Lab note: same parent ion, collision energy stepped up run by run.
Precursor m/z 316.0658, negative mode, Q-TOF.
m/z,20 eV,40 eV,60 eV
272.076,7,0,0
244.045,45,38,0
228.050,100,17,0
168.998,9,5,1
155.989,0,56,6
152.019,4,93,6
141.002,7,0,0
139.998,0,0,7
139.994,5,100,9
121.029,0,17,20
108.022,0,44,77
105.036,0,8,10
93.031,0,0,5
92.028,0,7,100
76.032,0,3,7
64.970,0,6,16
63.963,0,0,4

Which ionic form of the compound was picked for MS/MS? [M-H]-. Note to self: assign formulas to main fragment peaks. 244.045 C10H11FNO3S-, 228.050 C10H11FNO2S-, 155.989 C6H4O3S-, 152.019 C4H7FNO2S-, 121.029 C7H5O2-, 108.022 C6H4O2-, 64.970 HO2S-. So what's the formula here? C13H16FNO5S. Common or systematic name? 2-ethoxy-5-{[(3R)-3-fluoropyrrolidin-1-yl]sulfonyl}benzoic acid. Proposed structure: CCOc1ccc(S(=O)(=O)N2CCC(F)C2)cc1C(=O)O.
